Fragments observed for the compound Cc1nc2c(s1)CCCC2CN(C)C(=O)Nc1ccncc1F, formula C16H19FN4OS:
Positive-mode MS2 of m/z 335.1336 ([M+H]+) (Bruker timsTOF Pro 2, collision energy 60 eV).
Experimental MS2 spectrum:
# Strong
91.0545,125.0423 [C7H9S+],126.0383,139.0303 [C6H4FN2O+],166.0691
# Medium
81.0703 [C6H9+],97.0110 [C5H5S+],154.0687 [C8H12NS+]
